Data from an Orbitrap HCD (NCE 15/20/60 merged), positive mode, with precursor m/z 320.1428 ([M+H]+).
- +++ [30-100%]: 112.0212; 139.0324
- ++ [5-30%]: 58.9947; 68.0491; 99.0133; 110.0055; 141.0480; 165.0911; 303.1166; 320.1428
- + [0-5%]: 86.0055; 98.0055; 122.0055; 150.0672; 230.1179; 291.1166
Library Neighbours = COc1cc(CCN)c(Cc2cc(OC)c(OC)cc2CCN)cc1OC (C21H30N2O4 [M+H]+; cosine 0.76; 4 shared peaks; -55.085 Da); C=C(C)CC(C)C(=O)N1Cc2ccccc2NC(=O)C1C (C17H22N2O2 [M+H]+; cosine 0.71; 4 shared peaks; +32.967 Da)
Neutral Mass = 319.1354
Formula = C16H21N3O2S
Neutral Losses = H3N (ammonia) to 303.1166
Smiles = COc1ccc(CCNCc2cnc(SC)nc2)cc1OC
